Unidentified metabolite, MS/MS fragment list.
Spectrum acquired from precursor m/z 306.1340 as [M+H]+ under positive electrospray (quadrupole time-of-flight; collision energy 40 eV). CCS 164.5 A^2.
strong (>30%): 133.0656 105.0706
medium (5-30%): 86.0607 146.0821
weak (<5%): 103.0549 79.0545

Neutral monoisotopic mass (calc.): 305.1263
Give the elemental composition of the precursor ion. C16H20NO5+
Write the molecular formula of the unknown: C16H19NO5
In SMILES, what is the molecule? O=C(O)CC1COCCN1C(=O)C1CCOc2ccccc21
